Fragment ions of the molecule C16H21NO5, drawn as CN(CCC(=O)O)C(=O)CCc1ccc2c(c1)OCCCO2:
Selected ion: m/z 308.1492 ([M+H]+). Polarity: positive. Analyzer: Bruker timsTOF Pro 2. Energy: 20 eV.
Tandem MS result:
strong (>30%): 104.071 163.076 205.087 290.140 308.150
medium (5-30%): 248.128
CCS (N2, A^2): 163.7
